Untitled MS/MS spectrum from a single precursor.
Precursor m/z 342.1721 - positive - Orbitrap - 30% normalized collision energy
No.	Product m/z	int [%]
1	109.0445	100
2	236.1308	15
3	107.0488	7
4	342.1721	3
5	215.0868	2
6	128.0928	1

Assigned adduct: [M+H]+. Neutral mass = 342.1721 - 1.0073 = 341.1648 Da.
Formula: C18H20FN5O, -1.1 ppm, RDBE 11 (one of 19 candidates at 5 ppm).
The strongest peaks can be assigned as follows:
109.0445 C7H6F+, loss of C11H15N5O; fluorobenzyl
107.0488 C7H7O+, loss of C11H14FN5
Candidate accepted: c1(F)ccc(COc2ccccc2CNc2nnnn2CCC)cc1, C18H20FN5O.
